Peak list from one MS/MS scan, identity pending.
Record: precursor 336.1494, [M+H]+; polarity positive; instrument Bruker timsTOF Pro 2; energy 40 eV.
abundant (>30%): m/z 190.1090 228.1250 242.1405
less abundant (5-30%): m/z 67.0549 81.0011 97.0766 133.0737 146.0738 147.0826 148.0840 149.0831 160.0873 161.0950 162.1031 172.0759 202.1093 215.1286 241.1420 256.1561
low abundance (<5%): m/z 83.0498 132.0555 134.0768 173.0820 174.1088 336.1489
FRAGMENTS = 256.1561 C14H18N5+; 242.1405 C13H16N5+; 228.1250 C12H14N5+; 190.1090 C9H12N5+; 162.1031 C9H12N3+
FORMULA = C15H21N5O2S
RDBE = 8
SMILES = Cc1cc(C)n(-c2ccc(NCC3(CS(C)(=O)=O)CC3)nn2)n1
